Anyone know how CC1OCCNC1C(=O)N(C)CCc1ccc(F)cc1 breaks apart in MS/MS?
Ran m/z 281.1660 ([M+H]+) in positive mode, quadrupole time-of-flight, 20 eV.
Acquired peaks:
msms = [(82.066,2),(100.077,100),(123.062,7),(154.103,65),(281.167,46)]
